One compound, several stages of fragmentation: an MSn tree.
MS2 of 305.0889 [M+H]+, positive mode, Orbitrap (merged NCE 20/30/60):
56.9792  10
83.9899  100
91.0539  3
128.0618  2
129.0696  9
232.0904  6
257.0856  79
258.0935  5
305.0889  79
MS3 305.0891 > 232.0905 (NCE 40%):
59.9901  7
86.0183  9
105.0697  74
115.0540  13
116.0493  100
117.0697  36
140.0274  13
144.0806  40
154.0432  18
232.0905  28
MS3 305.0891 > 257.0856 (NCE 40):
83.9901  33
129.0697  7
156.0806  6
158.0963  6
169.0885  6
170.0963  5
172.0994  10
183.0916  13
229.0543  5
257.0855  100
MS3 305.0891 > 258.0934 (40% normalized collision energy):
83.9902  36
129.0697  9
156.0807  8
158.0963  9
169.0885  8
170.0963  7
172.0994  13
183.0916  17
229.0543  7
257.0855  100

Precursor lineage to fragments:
C14H17N4S2+ -(CH4S)-> C13H13N4S+
C14H17N4S2+ -(CH3S)-> C13H14N4S+
{"formula": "C14H16N4S2", "smiles": "CSCc1nnc2sc(CCCc3ccccc3)nn12"}
